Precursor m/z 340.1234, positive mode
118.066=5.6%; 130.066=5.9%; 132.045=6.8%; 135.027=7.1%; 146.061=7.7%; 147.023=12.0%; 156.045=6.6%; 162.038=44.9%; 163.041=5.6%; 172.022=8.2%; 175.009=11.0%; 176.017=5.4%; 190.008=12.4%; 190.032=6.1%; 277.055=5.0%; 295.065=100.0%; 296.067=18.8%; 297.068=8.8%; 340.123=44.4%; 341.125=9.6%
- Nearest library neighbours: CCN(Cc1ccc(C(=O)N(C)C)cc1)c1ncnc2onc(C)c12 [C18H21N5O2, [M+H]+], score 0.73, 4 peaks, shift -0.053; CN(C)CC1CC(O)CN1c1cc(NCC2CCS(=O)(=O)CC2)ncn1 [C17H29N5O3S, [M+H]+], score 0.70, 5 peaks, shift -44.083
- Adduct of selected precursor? [M+H]+
- Formula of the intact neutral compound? C17H17N5OS
- Enter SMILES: CN(C)Cc1cccc(NC(=O)c2csc(-c3cnccn3)n2)c1
- Which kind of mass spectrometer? Bruker timsTOF Pro 2
- CE: 20/40/60 eV combined
- Collision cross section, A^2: 191.0
